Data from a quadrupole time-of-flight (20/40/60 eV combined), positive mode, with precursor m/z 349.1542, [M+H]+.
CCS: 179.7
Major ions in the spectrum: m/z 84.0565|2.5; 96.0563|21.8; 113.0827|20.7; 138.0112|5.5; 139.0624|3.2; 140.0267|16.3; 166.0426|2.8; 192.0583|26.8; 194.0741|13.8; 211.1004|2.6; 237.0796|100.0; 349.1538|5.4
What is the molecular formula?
C16H21ClN6O
Putative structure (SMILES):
n1c(C)n[nH]c1CNC(=O)NCC1CCN(c2ccccc2Cl)C1
